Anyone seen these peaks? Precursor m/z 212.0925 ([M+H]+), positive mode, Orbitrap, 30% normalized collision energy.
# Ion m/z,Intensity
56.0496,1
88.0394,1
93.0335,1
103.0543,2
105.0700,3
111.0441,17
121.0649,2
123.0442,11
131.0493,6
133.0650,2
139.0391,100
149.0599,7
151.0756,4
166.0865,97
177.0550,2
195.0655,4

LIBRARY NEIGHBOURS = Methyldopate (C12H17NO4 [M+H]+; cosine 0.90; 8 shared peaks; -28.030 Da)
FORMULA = C10H13NO4
FRAGMENTS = 166.0865 C9H12NO2+; 123.0442 C7H7O2+; 111.0441 C6H7O2+
GROUPS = carboxylic acid, phenol, primary amine, benzene ring
SMILES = C(c1ccc(O)c(O)c1)C(C)(N)C(=O)O
NAME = methyldopa
